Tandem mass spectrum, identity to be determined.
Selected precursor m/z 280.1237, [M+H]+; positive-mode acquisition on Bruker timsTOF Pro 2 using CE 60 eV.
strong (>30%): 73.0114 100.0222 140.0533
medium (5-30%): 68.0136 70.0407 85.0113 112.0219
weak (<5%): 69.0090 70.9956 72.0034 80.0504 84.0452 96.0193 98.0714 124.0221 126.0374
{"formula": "C12H17N5OS", "smiles": "CCn1nncc1C(=O)NC(C)(C)c1ncc(C)s1"}
